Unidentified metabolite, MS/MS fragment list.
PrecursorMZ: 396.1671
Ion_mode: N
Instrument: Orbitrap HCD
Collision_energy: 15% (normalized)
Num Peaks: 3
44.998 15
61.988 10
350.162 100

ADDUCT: [M+HCOO]-
NEUTRAL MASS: 351.1695
PRECURSOR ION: C20H22N5O4-
FRAGMENTS: 350.162 C19H20N5O2-
NEUTRAL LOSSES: CH2O2 (formic acid from the adduct) to 350.162
FORMULA: C19H21N5O2
RDBE: 12
GROUPS: amide, benzene ring, indole, pyrrolidine
SMILES: c1ncc(OC2CCN(C(=O)c3ccc4[nH]ccc4c3)C2)nc1N(C)C
